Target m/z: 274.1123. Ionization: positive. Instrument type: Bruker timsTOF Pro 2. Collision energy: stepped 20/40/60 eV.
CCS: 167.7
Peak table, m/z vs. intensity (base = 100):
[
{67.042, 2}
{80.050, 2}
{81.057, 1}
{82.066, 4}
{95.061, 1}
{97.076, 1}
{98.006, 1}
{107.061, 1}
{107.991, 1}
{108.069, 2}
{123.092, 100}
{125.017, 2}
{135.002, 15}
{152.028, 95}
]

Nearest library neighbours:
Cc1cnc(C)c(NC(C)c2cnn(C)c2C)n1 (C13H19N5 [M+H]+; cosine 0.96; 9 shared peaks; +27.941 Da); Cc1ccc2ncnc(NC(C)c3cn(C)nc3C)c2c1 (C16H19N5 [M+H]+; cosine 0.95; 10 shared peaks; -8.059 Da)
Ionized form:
[M+H]+
Which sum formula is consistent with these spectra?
C13H15N5S
Formula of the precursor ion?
C13H16N5S+
Degrees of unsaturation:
9
Give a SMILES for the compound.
Cc1c(C(C)Nc2ncnc3sccc23)cnn1C
